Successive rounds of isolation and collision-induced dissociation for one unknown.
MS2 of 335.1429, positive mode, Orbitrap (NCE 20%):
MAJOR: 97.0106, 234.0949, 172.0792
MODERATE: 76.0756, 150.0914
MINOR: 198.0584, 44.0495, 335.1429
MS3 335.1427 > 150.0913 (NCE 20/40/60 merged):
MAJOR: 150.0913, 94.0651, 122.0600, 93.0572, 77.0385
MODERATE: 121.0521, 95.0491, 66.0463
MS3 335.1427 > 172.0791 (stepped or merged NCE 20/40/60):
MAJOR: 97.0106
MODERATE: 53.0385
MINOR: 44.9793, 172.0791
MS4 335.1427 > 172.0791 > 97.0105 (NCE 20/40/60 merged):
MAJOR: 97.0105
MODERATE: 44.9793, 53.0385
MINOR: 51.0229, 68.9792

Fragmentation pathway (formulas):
C17H23N2O3S+ -(C9H9NO2)-> C8H14NOS+ -(C3H9NO)-> C5H5S+
Which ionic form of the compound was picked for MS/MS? [M+H]+. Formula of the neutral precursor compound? C17H22N2O3S. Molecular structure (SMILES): CCOc1ccccc1NC(=O)N(CCOC)Cc1ccsc1.
